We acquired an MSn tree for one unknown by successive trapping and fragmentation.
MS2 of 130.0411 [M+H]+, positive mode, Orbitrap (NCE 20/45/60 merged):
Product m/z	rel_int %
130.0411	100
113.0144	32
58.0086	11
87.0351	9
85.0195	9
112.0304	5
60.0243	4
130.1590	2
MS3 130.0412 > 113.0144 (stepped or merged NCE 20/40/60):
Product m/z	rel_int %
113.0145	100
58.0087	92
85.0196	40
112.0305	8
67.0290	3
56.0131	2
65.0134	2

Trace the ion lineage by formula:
C4H5FN3O+ -(H3N)-> C4H2FN2O+
Formula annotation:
C4H4FN3O
State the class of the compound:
Diazines / Pyrimidines and pyrimidine derivatives
What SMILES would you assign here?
n1cc(F)c(N)[nH]c1=O
What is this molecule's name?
5-Fluorocytosine
